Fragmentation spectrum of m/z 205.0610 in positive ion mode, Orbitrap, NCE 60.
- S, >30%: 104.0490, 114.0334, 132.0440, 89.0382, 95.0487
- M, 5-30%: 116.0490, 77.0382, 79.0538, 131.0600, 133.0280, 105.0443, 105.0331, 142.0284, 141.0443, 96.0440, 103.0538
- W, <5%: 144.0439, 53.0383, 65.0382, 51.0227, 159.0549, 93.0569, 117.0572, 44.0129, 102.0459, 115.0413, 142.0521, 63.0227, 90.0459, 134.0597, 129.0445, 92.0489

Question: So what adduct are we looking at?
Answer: [M+H]+
Question: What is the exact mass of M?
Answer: 204.0535
Question: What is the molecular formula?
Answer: C10H8N2O3
Question: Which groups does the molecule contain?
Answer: carboxylic acid; lactam; benzene ring
Question: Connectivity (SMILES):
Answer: c1ccccc1C1C(=O)NN=C1C(=O)O
